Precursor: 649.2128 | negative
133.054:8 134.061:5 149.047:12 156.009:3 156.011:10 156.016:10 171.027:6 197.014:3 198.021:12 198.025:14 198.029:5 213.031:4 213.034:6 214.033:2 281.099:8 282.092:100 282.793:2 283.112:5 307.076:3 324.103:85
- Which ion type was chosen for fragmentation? [2M-H]-
- Formula: C14H19N3O4S
- What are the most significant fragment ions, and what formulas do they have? 213.034 C8H9N2O3S-; 156.011 C6H6NO2S-; 134.061 C8H8NO-
- Structure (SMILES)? CC(=O)Nc1ccc(S(=O)(=O)N2CCC(C(N)=O)CC2)cc1
- Which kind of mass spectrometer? Bruker timsTOF Pro 2
- Collision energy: 60 eV
- CCS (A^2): 232.0
